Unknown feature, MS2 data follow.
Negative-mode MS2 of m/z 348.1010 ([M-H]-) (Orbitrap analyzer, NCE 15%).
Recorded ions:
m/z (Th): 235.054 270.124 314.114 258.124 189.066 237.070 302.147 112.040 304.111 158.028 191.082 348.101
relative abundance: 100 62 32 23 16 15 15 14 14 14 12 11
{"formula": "C16H19N3O4S", "smiles": "C(N)(C(=O)NC1C(=O)N2C(C(=O)O)=C(C)CSC12)C1=CCC=CC1", "name": "cephradine"}
